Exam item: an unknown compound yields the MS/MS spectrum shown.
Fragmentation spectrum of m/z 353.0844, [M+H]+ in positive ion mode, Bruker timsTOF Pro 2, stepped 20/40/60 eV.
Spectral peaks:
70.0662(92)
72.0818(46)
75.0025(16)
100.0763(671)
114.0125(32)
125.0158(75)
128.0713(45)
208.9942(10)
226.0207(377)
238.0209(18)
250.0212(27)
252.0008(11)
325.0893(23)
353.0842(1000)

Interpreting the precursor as [M+H]+ gives M = 353.0844 - 1.0073, i.e. 352.0771 Da.
Taking C15H17ClN4O2S from the 132 candidates at 10 ppm (+3.0 ppm error, RDBE 9).
Diagnostic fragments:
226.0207 C9H9ClN3S+, loss of C6H9NO2
125.0158 C7H6Cl+, loss of C8H12N4O2S; chlorobenzyl
100.0763 C5H10NO+, loss of C10H8ClN3OS; methylene-morpholinium
72.0818 C4H10N+, loss of C11H8ClN3O2S
70.0662 C4H8N+, loss of C11H10ClN3O2S
Spectrum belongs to N-{5-[(4-chlorophenyl)methyl]-1,3,4-thiadiazol-2-yl}-4-methylmorpholine-2-carboxamide (C15H17ClN4O2S); structure given as CN1CCOC(C(=O)Nc2nnc(Cc3ccc(Cl)cc3)s2)C1.
